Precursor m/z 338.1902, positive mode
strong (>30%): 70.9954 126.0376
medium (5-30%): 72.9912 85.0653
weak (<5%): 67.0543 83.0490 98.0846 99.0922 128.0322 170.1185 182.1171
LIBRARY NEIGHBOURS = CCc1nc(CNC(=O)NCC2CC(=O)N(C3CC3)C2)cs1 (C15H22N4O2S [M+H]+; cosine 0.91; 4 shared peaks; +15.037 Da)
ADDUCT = [M+H]+
CANDIDATE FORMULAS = C25H23N (-0.4 ppm), C17H27N3O2S (+1.6 ppm), C14H29Cl2N5 (+8.7 ppm), C15H26F3N3S (+8.8 ppm); 29 CHNOPSFCl formulas within 10 ppm
FORMULA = C17H27N3O2S
GROUPS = amide, tertiary amine, thiazole
SMILES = CCc1nc(CN2CCCN(C(=O)C3CCOCC3)CC2)cs1
INSTRUMENT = Bruker timsTOF Pro 2
COLLISION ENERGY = 60 eV
CCS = 178.8
